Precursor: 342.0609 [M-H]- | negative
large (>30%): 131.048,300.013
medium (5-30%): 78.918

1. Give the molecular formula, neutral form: C17H18BrN3
2. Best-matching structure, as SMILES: CC(C)n1c(NCc2ccc(Br)cc2)nc2ccccc21
3. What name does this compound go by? N-[(4-BROMOPHENYL)METHYL]-1-(PROPAN-2-YL)-1H-1,3-BENZODIAZOL-2-AMINE
4. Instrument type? Orbitrap ID-X
5. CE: NCE 45
